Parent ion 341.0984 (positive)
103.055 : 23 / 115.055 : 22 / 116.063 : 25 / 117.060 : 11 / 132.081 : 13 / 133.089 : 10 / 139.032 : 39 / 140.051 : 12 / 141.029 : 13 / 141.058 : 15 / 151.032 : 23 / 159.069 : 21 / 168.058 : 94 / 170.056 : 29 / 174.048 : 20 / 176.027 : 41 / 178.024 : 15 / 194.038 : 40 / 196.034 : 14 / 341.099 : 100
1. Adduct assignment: [M+H]+
2. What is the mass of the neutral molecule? 340.0902
3. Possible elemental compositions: C15H15ClF2N4O (+2.6 ppm), C12H18F6O2S (-6.0 ppm), C20H17FO2S (-6.5 ppm), C11H16N8OS2 (+6.7 ppm), C13H17N4O5P (-7.4 ppm); 96 CHNOPSFCl formulas within 10 ppm
4. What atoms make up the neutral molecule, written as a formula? C15H15ClF2N4O
5. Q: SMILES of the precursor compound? C1c2ccc(Cl)cc2CCN1C(=O)Nc1cnn(CC(F)F)c1
6. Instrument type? Bruker timsTOF Pro 2
7. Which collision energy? stepped 20/40/60 eV
8. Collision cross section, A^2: 182.4
